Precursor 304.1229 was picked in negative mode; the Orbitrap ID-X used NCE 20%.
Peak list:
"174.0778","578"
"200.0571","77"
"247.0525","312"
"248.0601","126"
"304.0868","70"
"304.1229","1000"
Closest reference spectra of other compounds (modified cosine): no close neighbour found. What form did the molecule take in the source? [M-H]-. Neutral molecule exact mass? 305.1310. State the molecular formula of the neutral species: C14H19N5OS. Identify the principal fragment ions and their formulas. 248.0601 C10H10N5OS-, 247.0525 C10H9N5OS-, 200.0571 C9H6N5O-, 174.0778 C8H8N5-. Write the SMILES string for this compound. Cc1cccc(-c2nc(NC(=O)CSC(C)(C)C)n[nH]2)n1.
